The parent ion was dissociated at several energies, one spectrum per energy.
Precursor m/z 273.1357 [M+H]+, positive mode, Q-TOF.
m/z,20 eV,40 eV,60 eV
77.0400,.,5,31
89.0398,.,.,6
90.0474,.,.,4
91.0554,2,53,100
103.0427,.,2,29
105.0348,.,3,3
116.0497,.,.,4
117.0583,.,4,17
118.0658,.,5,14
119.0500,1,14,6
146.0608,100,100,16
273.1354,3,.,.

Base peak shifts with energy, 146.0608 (C9H8NO+) first, then 91.0554 (C7H7+) at the top of the ramp.
FRAGMENTS: 146.0608 C9H8NO+; 119.0500 C8H7O+; 118.0658 C8H8N+; 117.0583 C8H7N+; 103.0427 C7H5N+; 91.0554 C7H7+; 77.0400 C6H5+
FORMULA: C14H16N4O2
SMILES: CCCc1nnc(NCc2ccc(OC)c(C#N)c2)o1
NAME: 2-methoxy-5-{[(5-propyl-1,3,4-oxadiazol-2-yl)amino]methyl}benzonitrile
